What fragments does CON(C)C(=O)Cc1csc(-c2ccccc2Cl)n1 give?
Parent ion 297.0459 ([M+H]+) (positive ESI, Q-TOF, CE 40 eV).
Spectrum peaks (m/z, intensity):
| m/z | rel. int. |
|---|---|
| 70.995 | 55 |
| 138.011 | 34 |
| 173.029 | 3 |
| 180.988 | 5 |
| 207.999 | 100 |
| 235.993 | 15 |
